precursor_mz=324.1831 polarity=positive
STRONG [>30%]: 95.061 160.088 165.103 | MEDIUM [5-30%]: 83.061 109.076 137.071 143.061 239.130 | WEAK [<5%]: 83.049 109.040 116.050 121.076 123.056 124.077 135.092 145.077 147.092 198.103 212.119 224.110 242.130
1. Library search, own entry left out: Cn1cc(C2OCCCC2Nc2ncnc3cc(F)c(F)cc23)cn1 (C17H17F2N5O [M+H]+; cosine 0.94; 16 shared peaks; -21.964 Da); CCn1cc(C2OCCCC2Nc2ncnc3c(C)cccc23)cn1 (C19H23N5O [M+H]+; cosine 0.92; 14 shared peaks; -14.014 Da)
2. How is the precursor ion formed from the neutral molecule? [M+H]+
3. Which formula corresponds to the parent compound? C18H21N5O
4. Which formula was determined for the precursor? C18H22N5O+
5. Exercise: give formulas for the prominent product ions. 165.103 C9H13N2O+, 160.088 C9H10N3+, 143.061 C9H7N2+, 137.071 C7H9N2O+, 135.092 C8H11N2+, 109.076 C6H9N2+, 95.061 C5H7N2+, 83.061 C4H7N2+
6. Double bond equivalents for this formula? 11
7. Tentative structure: C1(Nc2ncnc3c(C)cccc23)CCCOC1c1cnn(C)c1
8. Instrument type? Bruker timsTOF Pro 2
9. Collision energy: 40 eV
10. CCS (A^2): 178.1
